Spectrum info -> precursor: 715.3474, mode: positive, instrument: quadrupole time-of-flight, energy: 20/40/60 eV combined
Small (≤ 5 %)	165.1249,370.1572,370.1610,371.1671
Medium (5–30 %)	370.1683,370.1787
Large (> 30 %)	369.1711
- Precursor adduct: [2M+Na]+
- What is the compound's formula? C21H22N4O
- Which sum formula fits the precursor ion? C42H44N8NaO2+
- DBE: 13
- Groups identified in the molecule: amide, benzene ring, piperazine, imidazole
- Write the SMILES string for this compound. Cn1ccnc1N1CCN(C(=O)c2ccc(-c3ccccc3)cc2)CC1
